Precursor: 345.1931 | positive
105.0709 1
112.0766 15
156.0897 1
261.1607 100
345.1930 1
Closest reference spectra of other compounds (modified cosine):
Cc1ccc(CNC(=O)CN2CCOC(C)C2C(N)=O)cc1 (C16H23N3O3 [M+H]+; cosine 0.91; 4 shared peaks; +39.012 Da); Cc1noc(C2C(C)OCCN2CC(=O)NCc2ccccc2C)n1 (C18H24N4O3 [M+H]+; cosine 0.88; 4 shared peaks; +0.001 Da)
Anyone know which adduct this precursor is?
[M+H]+
Empirical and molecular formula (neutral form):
C18H24N4O3
Q: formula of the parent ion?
C18H25N4O3+
Structure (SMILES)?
c1cc(CNC(=O)CN2CCOC(C)C2c2nc(C)no2)ccc1C
MS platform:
Bruker timsTOF Pro 2
Collision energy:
20 eV
CCS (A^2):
184.2
